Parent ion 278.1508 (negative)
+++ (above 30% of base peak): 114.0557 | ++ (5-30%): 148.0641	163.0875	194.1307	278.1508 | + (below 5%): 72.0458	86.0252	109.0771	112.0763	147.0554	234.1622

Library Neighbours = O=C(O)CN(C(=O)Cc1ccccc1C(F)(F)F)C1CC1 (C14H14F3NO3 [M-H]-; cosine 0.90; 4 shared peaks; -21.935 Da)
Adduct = [M-H]-
Candidate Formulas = C14H21N3O3 (-0.8 ppm), C8H22N7O2P (+2.9 ppm), C12H20F3N3O (+8.0 ppm), C10H17N9O (+8.8 ppm); 11 CHNOPSFCl formulas within 10 ppm
Formula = C14H21N3O3
Neutral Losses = CO2 (carbon dioxide) to 234.1622
Smiles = Cn1nc(C)c(CCC(=O)N(CC(=O)O)C2CC2)c1C
Instrument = Bruker timsTOF Pro 2
Collision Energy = 20/40/60 eV combined
Ccs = 178.9
